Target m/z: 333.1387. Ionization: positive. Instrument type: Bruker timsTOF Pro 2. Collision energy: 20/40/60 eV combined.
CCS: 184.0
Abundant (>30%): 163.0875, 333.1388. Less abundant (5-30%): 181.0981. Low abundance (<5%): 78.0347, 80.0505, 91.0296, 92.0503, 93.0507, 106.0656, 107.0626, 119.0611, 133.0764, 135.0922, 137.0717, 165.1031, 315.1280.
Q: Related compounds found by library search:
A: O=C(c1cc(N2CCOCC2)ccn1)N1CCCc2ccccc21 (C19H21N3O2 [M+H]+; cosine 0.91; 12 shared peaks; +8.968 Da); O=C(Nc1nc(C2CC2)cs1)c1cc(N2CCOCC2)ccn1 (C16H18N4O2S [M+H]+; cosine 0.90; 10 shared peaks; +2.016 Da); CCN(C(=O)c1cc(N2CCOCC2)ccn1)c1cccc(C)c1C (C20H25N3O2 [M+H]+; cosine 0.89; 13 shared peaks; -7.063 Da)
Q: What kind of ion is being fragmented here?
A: [M+H]+
Q: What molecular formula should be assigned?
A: C16H20N4O2S
Q: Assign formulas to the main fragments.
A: 165.1031 C9H13N2O+; 163.0875 C9H11N2O+; 135.0922 C8H11N2+
Q: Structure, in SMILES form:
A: CCCc1csc(NC(=O)c2cc(N3CCOCC3)ccn2)n1
